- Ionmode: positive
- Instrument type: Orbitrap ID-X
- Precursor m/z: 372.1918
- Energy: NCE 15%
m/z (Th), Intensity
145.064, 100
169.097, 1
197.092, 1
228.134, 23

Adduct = [M+H]+
Formula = C20H25N3O4
Smiles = CCC1(CC)NC(=O)N(CC(=O)N(C)C(C)c2cc3ccccc3o2)C1=O
